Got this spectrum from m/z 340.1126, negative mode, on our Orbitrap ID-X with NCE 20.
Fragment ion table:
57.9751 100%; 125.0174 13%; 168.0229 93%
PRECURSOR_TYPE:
[M-H]-
Predicted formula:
C18H19N3O2S
Product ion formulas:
168.0229 C6H6N3OS-; 125.0174 C5H5N2S-; 57.9751 CNS-
Propose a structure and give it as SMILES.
CCOc1ccc2ccccc2c1C1NC(=S)NC(C)=C1C(N)=O
